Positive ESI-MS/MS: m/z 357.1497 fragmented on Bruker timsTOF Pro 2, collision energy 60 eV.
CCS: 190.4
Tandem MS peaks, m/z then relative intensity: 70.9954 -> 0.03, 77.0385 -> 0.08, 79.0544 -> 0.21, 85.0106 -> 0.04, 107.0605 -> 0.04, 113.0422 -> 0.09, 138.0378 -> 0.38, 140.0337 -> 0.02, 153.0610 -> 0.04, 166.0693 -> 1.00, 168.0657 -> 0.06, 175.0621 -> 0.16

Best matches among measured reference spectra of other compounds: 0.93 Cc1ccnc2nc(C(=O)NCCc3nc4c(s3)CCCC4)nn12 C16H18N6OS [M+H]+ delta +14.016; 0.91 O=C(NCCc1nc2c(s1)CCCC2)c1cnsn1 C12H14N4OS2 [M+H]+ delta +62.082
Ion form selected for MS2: [M+H]+
Monoisotopic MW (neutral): 356.1419
Candidate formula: C17H20N6OS
Proposed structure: Cc1cc(C)n2nc(C(=O)NCCc3nc4c(s3)CCCC4)nc2n1
